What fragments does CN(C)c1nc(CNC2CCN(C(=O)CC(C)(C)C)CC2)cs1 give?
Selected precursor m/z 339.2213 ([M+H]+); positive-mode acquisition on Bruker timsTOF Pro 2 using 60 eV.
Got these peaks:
70.9958 ... 13; 71.0607 ... 9; 83.0613 ... 3; 97.0767 ... 66; 98.0065 ... 6; 100.0220 ... 7;
114.0374 ... 10; 141.0487 ... 100
